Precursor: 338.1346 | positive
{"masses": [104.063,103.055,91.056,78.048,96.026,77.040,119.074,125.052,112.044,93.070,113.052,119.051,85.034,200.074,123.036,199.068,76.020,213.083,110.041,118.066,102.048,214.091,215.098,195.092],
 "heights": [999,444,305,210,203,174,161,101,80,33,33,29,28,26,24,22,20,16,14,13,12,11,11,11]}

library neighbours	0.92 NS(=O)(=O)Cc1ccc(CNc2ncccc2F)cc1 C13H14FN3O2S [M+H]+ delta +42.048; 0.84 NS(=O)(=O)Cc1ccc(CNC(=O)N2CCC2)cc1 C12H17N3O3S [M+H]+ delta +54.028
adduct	[M+H]+
formula	C16H20FN3O2S
precursor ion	C16H21FN3O2S+
smiles	CC(C)NS(=O)(=O)Cc1ccc(CNc2ncccc2F)cc1
instrument	Bruker timsTOF Pro 2
collision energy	60 eV
ccs	173.9
